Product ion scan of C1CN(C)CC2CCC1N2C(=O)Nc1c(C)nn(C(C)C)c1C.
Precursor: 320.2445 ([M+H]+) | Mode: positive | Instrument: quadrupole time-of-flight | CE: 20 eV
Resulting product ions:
139.0870	37	C7H11N2O+
141.1390	27	C8H17N2+
167.1183	100	C9H15N2O+
180.1136	23	C9H14N3O+
320.2448	98	C17H30N5O+
Ion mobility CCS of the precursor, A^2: 178.9
